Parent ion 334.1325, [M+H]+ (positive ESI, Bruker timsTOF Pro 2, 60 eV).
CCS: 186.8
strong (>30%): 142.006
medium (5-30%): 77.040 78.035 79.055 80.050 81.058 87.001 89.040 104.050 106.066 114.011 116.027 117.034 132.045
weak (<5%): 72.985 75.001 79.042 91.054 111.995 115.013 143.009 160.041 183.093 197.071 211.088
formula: C17H20ClN3O2
name: 4-chloro-1-methyl-N-{4-methyl-3-[(propan-2-yl)carbamoyl]phenyl}-1H-pyrrole-2-carboxamide
smiles: Cc1ccc(NC(=O)c2cc(Cl)cn2C)cc1C(=O)NC(C)C
